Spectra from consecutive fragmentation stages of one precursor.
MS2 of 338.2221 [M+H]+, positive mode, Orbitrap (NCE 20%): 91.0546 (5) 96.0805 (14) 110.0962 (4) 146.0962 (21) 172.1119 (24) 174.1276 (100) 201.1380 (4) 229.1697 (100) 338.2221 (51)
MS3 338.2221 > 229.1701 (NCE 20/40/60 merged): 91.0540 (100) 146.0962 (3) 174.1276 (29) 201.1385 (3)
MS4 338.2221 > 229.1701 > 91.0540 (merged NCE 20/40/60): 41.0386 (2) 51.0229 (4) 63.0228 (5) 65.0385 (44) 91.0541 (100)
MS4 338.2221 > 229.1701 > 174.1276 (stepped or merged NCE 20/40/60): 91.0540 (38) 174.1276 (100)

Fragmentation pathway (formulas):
C21H28N3O+ -(C6H7NO)-> C15H21N2+ -(C8H14N2)-> C7H7+
C21H28N3O+ -(C6H7NO)-> C15H21N2+ -(C3H5N)-> C12H16N+
Formula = C21H27N3O
Smiles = Cc1cc(OC2CN(C3CCN(Cc4ccccc4)CC3)C2)ccn1
